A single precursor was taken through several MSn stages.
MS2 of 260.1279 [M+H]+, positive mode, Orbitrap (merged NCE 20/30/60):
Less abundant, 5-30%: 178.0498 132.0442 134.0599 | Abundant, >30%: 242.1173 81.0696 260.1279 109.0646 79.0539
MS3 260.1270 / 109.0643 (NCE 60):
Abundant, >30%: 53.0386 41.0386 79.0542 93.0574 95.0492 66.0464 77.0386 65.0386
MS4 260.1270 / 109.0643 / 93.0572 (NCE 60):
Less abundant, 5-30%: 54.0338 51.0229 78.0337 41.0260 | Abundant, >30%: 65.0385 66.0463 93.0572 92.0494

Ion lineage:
C15H18NO3+, minus C8H9NO2 gives C7H9O+
Formula: C15H17NO3
Smiles: Cc1ccc(NC(=O)C2C3CCCC32)cc1C(=O)O
